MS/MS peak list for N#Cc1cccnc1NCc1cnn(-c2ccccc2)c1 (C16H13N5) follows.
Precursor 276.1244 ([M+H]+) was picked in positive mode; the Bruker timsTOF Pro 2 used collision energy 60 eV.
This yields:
BIG PEAKS, 30-100%: 77.0395 [C6H5+]; 103.0297 [C6H3N2+]; 130.0657. MID-SIZE PEAKS, 5-30%: 128.0501 [C9H6N+]; 117.0579; 105.0453 [C6H5N2+]; 103.0547.
CCS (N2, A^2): 171.1
